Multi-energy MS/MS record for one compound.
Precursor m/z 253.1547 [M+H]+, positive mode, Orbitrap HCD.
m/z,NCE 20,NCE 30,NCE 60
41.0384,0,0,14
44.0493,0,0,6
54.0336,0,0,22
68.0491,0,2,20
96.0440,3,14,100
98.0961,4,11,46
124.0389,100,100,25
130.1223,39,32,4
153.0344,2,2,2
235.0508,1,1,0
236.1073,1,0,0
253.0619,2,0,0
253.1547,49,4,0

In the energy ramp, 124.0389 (C6H6NO2+) starts as the base peak and 96.0440 (C5H6NO+) ends as it.
1. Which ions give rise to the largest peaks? 130.1223 C7H16NO+, 124.0389 C6H6NO2+, 98.0961 C6H12N+, 96.0440 C5H6NO+, 68.0491 C4H6N+, 54.0336 C3H4N+, 41.0384 C3H5+
2. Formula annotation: C13H20N2O3
3. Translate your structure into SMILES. COCC1CCN(C(=O)CCc2ccon2)CC1
